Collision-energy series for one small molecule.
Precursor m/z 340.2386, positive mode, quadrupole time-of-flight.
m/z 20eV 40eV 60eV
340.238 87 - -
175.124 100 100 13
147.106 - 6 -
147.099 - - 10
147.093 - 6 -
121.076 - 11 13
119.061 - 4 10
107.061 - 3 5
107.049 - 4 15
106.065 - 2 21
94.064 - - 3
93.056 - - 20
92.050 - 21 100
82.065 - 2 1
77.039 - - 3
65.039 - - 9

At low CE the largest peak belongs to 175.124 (C11H15N2+); by high CE, 92.050 (C6H6N+) is largest.
Adduct: [M+H]+
Fragments: 175.124 C11H15N2+; 121.076 C7H9N2+; 107.049 C7H7O+; 106.065 C7H8N+; 92.050 C6H6N+
Formula: C21H29N3O
Smiles: CC(CCc1ccc(O)cc1)NC1CCN(Cc2ccncc2)CC1
